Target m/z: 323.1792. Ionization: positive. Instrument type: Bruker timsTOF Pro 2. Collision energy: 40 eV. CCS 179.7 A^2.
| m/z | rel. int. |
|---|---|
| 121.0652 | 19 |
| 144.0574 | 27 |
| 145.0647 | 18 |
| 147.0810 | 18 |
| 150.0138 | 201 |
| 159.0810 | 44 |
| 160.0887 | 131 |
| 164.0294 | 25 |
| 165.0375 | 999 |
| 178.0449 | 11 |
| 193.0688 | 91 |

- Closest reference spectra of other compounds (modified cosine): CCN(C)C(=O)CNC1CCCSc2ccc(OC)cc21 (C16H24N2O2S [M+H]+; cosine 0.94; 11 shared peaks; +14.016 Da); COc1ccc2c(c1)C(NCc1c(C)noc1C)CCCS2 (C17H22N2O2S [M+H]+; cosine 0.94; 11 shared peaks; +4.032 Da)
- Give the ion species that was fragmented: [M+H]+
- Which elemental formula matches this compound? C17H26N2O2S
- Identify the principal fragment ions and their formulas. 193.0688 C11H13OS+; 165.0375 C9H9OS+; 160.0887 C11H12O+; 159.0810 C11H11O+; 150.0138 C8H6OS+
- Which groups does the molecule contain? amide; methoxy; secondary amine; thioether; benzene ring
- What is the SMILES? CNC(=O)C(C)(C)CNC1CCCSc2ccc(OC)cc21
- Best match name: 3-[(7-methoxy-2,3,4,5-tetrahydro-1-benzothiepin-5-yl)amino]-N,2,2-trimethylpropanamide
